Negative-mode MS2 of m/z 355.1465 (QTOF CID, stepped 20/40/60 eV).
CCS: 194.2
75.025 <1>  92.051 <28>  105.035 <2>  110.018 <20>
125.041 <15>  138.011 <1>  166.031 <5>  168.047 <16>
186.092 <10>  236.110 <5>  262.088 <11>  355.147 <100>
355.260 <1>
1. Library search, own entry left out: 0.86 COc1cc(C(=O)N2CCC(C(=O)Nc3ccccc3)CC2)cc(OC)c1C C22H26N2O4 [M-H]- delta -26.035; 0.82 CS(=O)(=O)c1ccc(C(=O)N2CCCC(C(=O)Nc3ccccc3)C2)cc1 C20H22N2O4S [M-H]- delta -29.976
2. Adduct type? [M-H]-
3. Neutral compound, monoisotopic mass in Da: 356.1536
4. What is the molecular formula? C20H21FN2O3
5. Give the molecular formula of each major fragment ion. 262.088 C14H13FNO3-, 236.110 C13H15FNO2-, 186.092 C12H12NO-, 168.047 C8H7FNO2-, 166.031 C8H5FNO2-, 125.041 C7H6FO-, 110.018 C6H3FO-
6. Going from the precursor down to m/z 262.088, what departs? C6H7N
7. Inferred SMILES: C1(C(=O)Nc2ccccc2)CCCN(C(=O)c2ccc(OC)c(F)c2)C1
